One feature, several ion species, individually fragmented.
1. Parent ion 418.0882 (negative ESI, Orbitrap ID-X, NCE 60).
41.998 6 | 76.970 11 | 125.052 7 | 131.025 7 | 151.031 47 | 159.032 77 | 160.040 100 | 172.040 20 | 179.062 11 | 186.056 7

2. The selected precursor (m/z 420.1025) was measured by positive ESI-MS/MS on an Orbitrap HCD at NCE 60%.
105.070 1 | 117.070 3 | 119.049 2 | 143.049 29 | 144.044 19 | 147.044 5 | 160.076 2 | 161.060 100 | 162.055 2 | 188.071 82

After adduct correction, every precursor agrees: 419.0955 from 418.0882 as [M-H]-; 419.0952 from 420.1025 as [M+H]+.
1. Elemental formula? C19H18FN3O5S
2. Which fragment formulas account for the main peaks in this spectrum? from the [M-H]- precursor, 131.025 C7H3N2O-, 125.052 C6H6FN2-, 76.970 CHO2S-, 41.998 CNO-
3. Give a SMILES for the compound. Cc1ccc2c(c1)C(=O)N(C(C)C(=O)Nc1ccc(F)c(NS(C)(=O)=O)c1)C2=O
